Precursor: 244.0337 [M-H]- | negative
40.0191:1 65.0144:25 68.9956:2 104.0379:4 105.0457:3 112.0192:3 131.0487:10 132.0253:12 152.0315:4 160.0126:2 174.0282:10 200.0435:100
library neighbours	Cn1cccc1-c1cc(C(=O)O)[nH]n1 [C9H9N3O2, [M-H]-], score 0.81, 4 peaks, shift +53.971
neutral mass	245.0412
formula	C9H6F3N3O2
fragments	200.0435 C8H5F3N3-; 131.0487 C7H5N3-
groups	carboxylic acid; pyrazole; pyrimidine; trifluoromethyl
smiles	c1(C(=O)O)cc(C)nc2cc(C(F)(F)F)nn12
instrument	Orbitrap ID-X, MSn scans merged into one pseudo-MS2
collision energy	merged NCE 15/20/40/60
